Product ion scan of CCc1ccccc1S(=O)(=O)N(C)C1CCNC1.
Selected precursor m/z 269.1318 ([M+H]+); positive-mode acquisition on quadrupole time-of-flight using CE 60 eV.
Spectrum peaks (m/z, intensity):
68.0503:31
70.0656:100
77.0389:87
79.0546:44
85.0767:17
99.0921:69
103.0544:44
105.0701:35
CCS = 160.6
